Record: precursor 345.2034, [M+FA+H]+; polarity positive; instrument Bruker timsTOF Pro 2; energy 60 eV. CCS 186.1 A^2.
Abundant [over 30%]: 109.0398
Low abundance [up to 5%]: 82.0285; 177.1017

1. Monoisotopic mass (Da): 298.1893
2. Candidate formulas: C15H26F4O (-4.5 ppm), C15H26N2O4 (+4.7 ppm), C16H27FN2S (+9.2 ppm), C12H28ClFN4O (-9.8 ppm); 17 CHNOPSFCl formulas within 10 ppm
3. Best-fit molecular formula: C15H26N2O4
4. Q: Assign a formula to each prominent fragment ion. 109.0398 C5H5N2O+; 82.0285 C4H4NO+
5. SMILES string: O=C1CN(C(=O)CC2(COC)CC2)CCCN1CCOC
